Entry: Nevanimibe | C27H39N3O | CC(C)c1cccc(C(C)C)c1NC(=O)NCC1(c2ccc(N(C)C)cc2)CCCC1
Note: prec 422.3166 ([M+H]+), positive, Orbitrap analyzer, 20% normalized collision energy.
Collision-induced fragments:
M/Z: 202.1593 301.2283 98.0964 422.3171 134.0967 122.0965
Relative intensity: 100 21 10 7 6 3
annotation: [C14H20N+] [C19H29N2O+] [C6H12N+] [C27H40N3O+] [C9H12N+] [C8H12N+]
